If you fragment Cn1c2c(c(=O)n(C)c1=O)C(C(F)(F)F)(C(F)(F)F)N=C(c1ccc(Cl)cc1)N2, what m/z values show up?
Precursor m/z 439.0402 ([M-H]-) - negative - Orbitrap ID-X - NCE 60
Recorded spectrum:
68.9952 999
92.9952 92
324.9958 463
